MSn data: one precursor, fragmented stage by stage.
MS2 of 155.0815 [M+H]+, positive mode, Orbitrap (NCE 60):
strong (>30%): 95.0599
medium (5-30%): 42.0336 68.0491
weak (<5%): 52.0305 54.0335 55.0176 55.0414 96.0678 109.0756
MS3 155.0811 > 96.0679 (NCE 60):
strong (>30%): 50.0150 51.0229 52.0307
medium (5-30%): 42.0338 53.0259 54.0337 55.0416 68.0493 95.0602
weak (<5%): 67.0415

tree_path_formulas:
C7H11N2O2+ -(C2H3O2)-> C5H8N2+
What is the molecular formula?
C7H10N2O2
Can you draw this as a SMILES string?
Cn1nccc1CCC(=O)O
